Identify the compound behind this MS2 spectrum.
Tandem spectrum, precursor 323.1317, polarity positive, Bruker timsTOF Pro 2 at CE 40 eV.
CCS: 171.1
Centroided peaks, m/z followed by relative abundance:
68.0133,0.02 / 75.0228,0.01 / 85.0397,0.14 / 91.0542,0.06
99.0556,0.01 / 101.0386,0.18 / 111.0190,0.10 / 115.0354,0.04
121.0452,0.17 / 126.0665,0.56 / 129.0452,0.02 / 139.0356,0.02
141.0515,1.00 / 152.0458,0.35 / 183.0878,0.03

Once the [M+H]+ adduct is accounted for, M = 323.1317 - 1.0073 = 322.1244 Da.
Mass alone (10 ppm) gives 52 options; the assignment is C15H16F2N4O2, error +0.9 ppm, RDBE 9.
Explaining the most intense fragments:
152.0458 C6H6N3O2+, loss of C9H11F2N
141.0515 C8H7F2+, loss of C7H10N4O2
126.0665 C5H8N3O+, loss of C10H9F2NO
121.0452 C8H6F+, loss of C7H11FN4O2
115.0354 C6H5F2+, loss of C9H12N4O2
101.0386 C8H5+, loss of C7H12F2N4O2
91.0542 C7H7+, loss of C8H10F2N4O2; benzyl/tropylium
Rough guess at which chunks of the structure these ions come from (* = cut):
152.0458 *C(=O)Nc1cc(OC)ncn1
141.0515 *C(C)c1ccc(F)c(F)c1
126.0665 *Nc1cc(OC)ncn1
115.0354 *c1ccc(F)c(F)c1
Candidate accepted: COc1cc(NC(=O)N(C)C(C)c2ccc(F)c(F)c2)ncn1, C15H16F2N4O2.
